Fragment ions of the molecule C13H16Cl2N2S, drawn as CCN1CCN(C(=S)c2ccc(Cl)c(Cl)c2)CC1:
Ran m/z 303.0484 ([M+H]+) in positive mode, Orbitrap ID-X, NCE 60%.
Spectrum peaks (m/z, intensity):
44.049  3 = C2H6N+
61.010  5
72.081  6 = C4H10N+
170.976  8
171.972  9
188.933  100 = C7H3Cl2S+
197.987  13
231.975  8 = C9H8Cl2NS+
242.967  10 = C10H7Cl2NS+
257.991  9 = C11H10Cl2NS+
